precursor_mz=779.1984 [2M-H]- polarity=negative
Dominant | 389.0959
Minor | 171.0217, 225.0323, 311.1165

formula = C14H22N4O5S2
precursor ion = C28H43N8O10S4-
fragments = 389.0959 C14H21N4O5S2-
instrument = Bruker timsTOF Pro 2
collision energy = 40 eV
ccs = 249.9
